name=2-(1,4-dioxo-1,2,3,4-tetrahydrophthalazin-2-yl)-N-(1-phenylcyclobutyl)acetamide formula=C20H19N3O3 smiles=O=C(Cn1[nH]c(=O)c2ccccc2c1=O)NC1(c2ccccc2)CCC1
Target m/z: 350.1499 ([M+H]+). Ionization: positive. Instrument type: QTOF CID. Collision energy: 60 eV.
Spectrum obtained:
91.054 : 61% "C7H7+"; 102.034 : 24% "C7H4N+"; 103.055 : 60% "C8H7+"; 116.062 : 13% "C9H8+"; 128.062 : 11% "C10H8+"; 130.029 : 100% "C8H4NO+"; 131.086 : 21% "C10H11+"; 163.051 : 32% "C8H7N2O2+".
